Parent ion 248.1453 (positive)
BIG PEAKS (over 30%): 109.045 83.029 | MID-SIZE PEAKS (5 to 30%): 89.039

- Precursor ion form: [M+H-NH3]+
- Exact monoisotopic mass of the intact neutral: 264.1638
- Based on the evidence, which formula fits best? C15H21FN2O
- Main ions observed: 109.045 C7H6F+, 89.039 C7H5+
- Detected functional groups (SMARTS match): amide, primary amine, benzene ring, aryl fluoride
- Annotation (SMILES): NCCCC(=O)N(Cc1ccccc1F)C1CCC1
- Which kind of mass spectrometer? Bruker timsTOF Pro 2
- Which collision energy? 60 eV
- Collision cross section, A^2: 151.4
